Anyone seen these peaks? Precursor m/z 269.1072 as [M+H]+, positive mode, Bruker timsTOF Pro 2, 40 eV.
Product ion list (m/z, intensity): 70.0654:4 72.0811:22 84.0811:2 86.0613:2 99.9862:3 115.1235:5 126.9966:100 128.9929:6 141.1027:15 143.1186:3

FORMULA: C11H16N4O2S
SMILES: CCN1CCCN(C(=O)Nc2nccs2)CC1=O
